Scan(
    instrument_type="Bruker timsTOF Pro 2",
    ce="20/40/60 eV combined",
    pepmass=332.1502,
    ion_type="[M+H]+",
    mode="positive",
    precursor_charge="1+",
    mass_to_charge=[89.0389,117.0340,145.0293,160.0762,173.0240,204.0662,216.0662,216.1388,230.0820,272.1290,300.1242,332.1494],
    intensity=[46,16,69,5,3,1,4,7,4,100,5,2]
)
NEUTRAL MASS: 331.1420
PRECURSOR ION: C18H22NO5+
FRAGMENTS: 272.1290 C16H18NO3+; 145.0293 C9H5O2+; 117.0340 C8H5O+
FORMULA: C18H21NO5
RDBE: 9
SMILES: c1cccc2cc(C(=O)N(C)C(CC(C)C)C(=O)OC)oc(=O)c12
